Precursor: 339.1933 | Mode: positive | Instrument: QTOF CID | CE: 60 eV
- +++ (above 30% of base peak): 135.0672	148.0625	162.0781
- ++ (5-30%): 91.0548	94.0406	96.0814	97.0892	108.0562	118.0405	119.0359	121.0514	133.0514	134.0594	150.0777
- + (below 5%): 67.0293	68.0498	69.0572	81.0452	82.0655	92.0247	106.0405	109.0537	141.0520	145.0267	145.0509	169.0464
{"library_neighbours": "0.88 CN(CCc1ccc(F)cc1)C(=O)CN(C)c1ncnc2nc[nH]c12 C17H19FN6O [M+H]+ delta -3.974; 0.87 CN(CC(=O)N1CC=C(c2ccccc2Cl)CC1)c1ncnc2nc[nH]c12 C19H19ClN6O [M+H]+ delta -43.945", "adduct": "[M+H]+", "formula": "C18H22N6O", "precursor_ion": "C18H23N6O+", "rdbe": "11", "groups": "amide, benzene ring, imidazole, pyrimidine", "smiles": "CCC(CNC(=O)CN(C)c1ncnc2nc[nH]c12)c1ccccc1", "name": "2-[methyl(7H-purin-6-yl)amino]-N-(2-phenylbutyl)acetamide"}
